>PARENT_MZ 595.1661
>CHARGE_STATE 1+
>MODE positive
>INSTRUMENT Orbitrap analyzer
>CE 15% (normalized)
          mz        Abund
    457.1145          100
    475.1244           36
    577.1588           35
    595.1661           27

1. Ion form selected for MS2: [M+H]+
2. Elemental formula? C27H30O15
3. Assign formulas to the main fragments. 577.1588 C27H29O14+; 475.1244 C23H23O11+; 457.1145 C23H21O10+
4. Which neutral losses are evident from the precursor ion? H2O (water) to 577.1588
5. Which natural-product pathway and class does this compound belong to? Shikimates and Phenylpropanoids > Flavonoids > Flavones
6. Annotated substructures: phenol, alcohol, benzene ring
7. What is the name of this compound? Vicenin 2
8. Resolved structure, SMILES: OCC1OC(c2c(O)c(C3OC(CO)C(O)C(O)C3O)c(O)c3c(=O)cc(-c4ccc(O)cc4)oc23)C(O)C(O)C1O
9. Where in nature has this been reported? Passiflora incarnata, Citrus reticulata, Citrus deliciosa, Vicia faba, among others
